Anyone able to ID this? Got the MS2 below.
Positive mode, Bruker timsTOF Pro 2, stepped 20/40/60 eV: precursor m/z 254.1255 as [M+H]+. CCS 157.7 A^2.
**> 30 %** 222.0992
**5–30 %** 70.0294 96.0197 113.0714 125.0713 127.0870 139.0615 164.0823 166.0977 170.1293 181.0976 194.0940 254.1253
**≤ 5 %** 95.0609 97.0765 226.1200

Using [M+H]+, the arithmetic 254.1255 - 1.0073 gives 253.1182 Da for M.
At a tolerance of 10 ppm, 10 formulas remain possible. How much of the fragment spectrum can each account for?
C7H16FN5O4 -1.6 ppm, 17%
C10H15N5O3 +2.9 ppm, 88%
C8H20N3O4P -3.6 ppm, 15%
C10H23NO2S2 +4.8 ppm, 41%
C10H23NO2S2 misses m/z 125.0713; C10H15N5O3 gets it as C6H9N2O+.
Looks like C10H15N5O3 is the answer: fragments fit, +2.9 ppm, RDBE 6.
Annotated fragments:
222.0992 C9H12N5O2+, loss of methanol (CH4O)
139.0615 C5H7N4O+, loss of C5H9NO2
127.0870 C6H11N2O+, loss of C4H5N3O2
125.0713 C6H9N2O+, loss of C4H7N3O2
113.0714 C5H9N2O+, loss of C5H7N3O2
96.0197 C3H2N3O+, loss of C7H14N2O2
70.0294 C3H4NO+, loss of C7H12N4O2
Annotated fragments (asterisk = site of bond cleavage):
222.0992 *CCN1CCN(C(=O)c2c[nH]nn2)CC1=O
127.0870 *CCN1CCN(*)CC1=O
125.0713 *CCN1CCN(*)CC1=O
113.0714 *CN1CCN(*)CC1=O
Record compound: 1-(2-methoxyethyl)-4-(1H-1,2,3-triazole-4-carbonyl)piperazin-2-one [C10H15N5O3] COCCN1CCN(C(=O)c2c[nH]nn2)CC1=O
